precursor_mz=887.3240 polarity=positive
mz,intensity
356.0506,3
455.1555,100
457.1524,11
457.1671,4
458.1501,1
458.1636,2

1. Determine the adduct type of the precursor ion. [2M+Na]+
2. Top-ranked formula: C21H28N4O2S2
3. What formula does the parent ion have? C42H56N8NaO4S4+
4. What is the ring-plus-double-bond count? 10
5. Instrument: Bruker timsTOF Pro 2
6. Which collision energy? 60 eV
7. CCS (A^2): 286.8
